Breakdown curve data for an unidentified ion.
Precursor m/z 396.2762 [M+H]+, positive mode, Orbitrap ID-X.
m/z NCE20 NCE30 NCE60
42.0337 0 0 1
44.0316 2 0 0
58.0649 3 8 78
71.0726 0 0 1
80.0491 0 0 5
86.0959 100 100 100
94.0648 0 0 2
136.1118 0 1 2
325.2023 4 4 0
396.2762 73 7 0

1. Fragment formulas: 86.0959 C5H12N+, 58.0649 C3H8N+
2. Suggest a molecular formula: C23H33N5O
3. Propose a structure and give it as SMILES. Cc1nc2cc(NC(=O)C(CC(C)C)n3cccc3)ccc2n1CCCN(C)C
4. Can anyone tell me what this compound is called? N-{1-[3-(dimethylamino)propyl]-2-methyl-1H-benzimidazol-5-yl}-4-methyl-2-(1H-pyrrol-1-yl)pentanamide
